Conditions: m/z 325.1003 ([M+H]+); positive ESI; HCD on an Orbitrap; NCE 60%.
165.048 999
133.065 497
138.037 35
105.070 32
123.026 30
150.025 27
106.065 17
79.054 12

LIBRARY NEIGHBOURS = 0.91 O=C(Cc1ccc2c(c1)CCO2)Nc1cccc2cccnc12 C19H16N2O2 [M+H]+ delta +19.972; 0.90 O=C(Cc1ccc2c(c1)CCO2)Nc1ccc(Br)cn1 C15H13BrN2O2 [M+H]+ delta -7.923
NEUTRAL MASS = 324.0932
FORMULA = C18H16N2O2S
FRAGMENTS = 165.048 C8H9N2S+; 133.065 C9H9O+; 105.070 C8H9+
NAME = 2-(2,3-Dihydrobenzofuran-5-yl)-N-(6-methylbenzo[d]thiazol-2-yl)acetamide
SMILES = Cc1ccc2nc(NC(=O)Cc3ccc4c(c3)CCO4)sc2c1
